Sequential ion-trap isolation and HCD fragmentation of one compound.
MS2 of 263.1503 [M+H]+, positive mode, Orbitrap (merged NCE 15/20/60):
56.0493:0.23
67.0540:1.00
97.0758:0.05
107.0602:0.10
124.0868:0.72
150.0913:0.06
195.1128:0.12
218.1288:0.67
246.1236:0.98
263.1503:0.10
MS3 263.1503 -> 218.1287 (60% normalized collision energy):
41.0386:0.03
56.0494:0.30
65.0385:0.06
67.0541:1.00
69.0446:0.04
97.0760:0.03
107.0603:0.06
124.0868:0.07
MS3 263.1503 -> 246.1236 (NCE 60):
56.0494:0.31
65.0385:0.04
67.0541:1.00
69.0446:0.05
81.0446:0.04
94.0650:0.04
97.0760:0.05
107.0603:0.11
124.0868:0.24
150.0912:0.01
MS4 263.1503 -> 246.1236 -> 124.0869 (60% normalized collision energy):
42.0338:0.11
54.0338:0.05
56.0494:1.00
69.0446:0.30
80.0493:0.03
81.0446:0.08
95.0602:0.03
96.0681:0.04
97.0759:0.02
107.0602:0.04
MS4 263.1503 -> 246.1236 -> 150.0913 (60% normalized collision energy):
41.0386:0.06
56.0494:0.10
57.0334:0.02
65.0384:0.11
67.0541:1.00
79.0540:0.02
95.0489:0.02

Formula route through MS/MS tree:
C13H19N4O2+ -(CH3NO)-> C12H16N3O+
C13H19N4O2+ -(H3N)-> C13H16N3O2+ -(C7H6O2)-> C6H10N3+
C13H19N4O2+ -(H3N)-> C13H16N3O2+ -(C4H4N2O)-> C9H12NO+
Q: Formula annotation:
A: C13H18N4O2
Q: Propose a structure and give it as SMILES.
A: n1cccn1CC(C)(NC(=O)C1CC=CC1)C(N)=O
Q: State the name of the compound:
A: 2-[(cyclopent-3-en-1-yl)formamido]-2-methyl-3-(1H-pyrazol-1-yl)propanamide
